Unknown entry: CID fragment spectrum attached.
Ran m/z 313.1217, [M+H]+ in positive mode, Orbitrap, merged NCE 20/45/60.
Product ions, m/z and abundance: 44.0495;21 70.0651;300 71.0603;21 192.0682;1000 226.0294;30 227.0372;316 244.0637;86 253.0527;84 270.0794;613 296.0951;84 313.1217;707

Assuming [M+H]+, subtracting the adduct gives 313.1217 - 1.0073 = 312.1144 Da for the neutral.
Accurate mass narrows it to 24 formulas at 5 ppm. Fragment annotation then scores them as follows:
C12H14F2N6O2 -0.7 ppm, 100%
C17H17ClN4 +0.8 ppm, 100%
C7H15ClF2N10 +2.1 ppm, 100%
C15H13FN6O +3.0 ppm, 86%
Fragment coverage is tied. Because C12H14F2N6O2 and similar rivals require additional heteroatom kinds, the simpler C17H17ClN4 is chosen (+0.8 ppm; RDBE 11).
Peak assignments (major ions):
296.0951 C17H15ClN3+, loss of ammonia (H3N)
270.0794 C15H13ClN3+, loss of C2H5N
253.0527 C15H10ClN2+, loss of C2H8N2
244.0637 C13H11ClN3+, loss of C4H7N
227.0372 C13H8ClN2+, loss of C4H10N2
192.0682 C13H8N2+, loss of C4H10ClN2
70.0651 C4H8N+, loss of C13H10ClN3
Substructure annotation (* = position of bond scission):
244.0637 *N(*)C1=Nc2cc(Cl)ccc2Nc2ccccc21
227.0372 *C1=Nc2cc(Cl)ccc2Nc2ccccc21
192.0682 *C1=Nc2cc(*)ccc2Nc2ccccc21
70.0651 *CCNCC*
Structure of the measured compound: N-Desmethylclozapine, C17H17ClN4, Clc1ccc2c(c1)N=C(N1CCNCC1)c1ccccc1N2.
Chemical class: Organoheterocyclic compounds > Benzodiazepines > Dibenzodiazepines
